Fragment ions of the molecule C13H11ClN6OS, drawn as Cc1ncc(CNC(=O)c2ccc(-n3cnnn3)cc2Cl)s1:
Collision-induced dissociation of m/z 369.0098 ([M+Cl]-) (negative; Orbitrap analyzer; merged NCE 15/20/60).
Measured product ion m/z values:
above 30% of base peak | 333.0332 [C13H10ClN6OS-] 151.0063
5-30% | 323.0369 111.9858 115.0298 280.0308 181.0612 41.9982 [CNO-]
